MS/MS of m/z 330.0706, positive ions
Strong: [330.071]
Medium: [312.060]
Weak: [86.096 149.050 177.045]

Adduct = [M+H]+
Formula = C16H12FN3O2S
Fragments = 312.060 C16H11FN3OS+
Neutral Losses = H2O (water) to 312.060
Smiles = n1nc(SCC(=O)O)n(-c2ccccc2)c1-c1ccc(F)cc1
Instrument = Orbitrap ID-X
Collision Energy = NCE 20%
